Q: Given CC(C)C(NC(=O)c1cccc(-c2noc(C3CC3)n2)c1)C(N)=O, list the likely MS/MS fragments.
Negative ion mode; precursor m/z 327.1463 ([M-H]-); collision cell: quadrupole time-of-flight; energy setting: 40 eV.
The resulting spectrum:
259.121 16.6 (C13H15N4O2-), 242.095 5.5 (C13H12N3O2-), 241.110 2.9 (C13H13N4O-), 216.115 16.1 (C12H14N3O-), 215.058 32.9 (C10H7N4O2-), 214.097 27.2 (C12H12N3O-), 200.082 6.2 (C11H10N3O-), 199.038 4.9, 198.104 3.1 (C12H12N3-), 198.057 2.7 (C12H8NO2-), 172.052 13.7 (C9H6N3O-), 171.044 24.1, 160.053 2.1 (C8H6N3O-), 155.049 2.9 (C11H7O-), 142.040 8.8 (C8H4N3-), 141.068 14.5 (C6H9N2O2-), 117.046 6.7 (C7H5N2-), 116.038 10.4 (C7H4N2-), 109.041 100.0 (C5H5N2O-), 98.013 10.8 (C3H2N2O2-)
CCS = 188.3
